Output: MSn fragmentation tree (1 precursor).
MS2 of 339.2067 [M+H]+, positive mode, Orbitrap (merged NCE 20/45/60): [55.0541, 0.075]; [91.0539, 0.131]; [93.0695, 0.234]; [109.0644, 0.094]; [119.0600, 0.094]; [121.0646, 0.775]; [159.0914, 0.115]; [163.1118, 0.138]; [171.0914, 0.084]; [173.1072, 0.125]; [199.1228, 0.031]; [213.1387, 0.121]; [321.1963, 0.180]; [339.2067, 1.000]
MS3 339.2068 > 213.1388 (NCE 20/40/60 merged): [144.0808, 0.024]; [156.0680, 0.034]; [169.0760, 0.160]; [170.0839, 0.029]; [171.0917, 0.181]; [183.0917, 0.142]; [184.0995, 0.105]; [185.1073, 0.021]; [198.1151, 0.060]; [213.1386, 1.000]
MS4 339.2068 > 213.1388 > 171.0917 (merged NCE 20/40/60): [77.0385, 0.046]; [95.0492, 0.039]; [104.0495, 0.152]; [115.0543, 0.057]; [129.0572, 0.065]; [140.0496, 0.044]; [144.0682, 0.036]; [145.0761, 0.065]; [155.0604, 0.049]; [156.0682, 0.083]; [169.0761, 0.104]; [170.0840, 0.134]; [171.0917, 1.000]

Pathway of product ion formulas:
C21H27N2O2+ -(C7H10O2)-> C14H17N2+ -(C3H6)-> C11H11N2+
- Empirical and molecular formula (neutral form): C21H26N2O2
- Tentative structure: CCC(O)c1nc2ccccc2n1CCCCOc1ccc(C)cc1
